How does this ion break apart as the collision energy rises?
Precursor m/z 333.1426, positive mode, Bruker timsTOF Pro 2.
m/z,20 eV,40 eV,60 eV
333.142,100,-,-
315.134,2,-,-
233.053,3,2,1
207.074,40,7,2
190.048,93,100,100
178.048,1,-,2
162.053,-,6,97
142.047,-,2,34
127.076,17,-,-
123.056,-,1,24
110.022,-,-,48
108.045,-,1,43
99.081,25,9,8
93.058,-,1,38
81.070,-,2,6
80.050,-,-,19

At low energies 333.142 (C15H20F3N2O3+) dominates the spectrum; 190.048 (C8H7F3NO+) does so at high energies.
{"adduct": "[M+H]+", "fragments": "207.074 C8H10F3N2O+, 190.048 C8H7F3NO+, 162.053 C7H7F3N+, 142.047 C7H6F2N+, 127.076 C7H11O2+, 123.056 C6H7N2O+, 99.081 C6H11O+, 93.058 C6H7N+", "formula": "C15H19F3N2O3", "smiles": "CC1OCCCC1C(=O)NCc1ccc(OCC(F)(F)F)nc1"}
